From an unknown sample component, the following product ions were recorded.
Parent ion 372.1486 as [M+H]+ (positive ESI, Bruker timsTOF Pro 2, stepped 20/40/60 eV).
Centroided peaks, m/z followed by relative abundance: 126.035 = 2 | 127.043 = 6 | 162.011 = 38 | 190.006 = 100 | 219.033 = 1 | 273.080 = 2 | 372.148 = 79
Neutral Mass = 371.1401
Formula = C20H22ClN3O2
Rdbe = 11
Groups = amide; lactam; benzene ring; pyridine; piperidine; aryl chloride
Smiles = O=C(c1cc(Cl)cc2cccnc12)N1CCC(N2CCCCC2=O)CC1
